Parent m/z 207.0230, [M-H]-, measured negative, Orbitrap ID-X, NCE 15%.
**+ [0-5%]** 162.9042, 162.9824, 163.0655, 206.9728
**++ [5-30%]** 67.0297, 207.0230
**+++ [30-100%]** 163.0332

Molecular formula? C9H8N2O2S
Class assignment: Organoheterocyclic compounds > Thiophenes > Thiophene carboxylic acids and derivatives
SMILES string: O=C(O)c1cc(Cn2cccn2)cs1
